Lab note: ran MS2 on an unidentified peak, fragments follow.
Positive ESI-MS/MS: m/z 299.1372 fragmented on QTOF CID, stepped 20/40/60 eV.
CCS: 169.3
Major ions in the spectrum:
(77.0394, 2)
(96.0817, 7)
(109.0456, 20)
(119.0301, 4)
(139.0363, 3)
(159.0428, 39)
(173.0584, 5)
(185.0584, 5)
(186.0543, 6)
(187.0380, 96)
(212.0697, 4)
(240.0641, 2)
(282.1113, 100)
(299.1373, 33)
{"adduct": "[M+H]+", "formula": "C15H17F3N2O", "smiles": "Cc1ccc(C(=O)N2CC3CC2(CN)C3)cc1C(F)(F)F"}
